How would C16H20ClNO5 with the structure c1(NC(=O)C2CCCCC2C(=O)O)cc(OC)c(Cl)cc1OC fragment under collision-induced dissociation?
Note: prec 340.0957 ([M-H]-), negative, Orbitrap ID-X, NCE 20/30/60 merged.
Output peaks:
strong (>30%): 153.0548 155.9849 171.0083 186.0318 340.0945
medium (5-30%): 109.0652 322.0840 182.9717
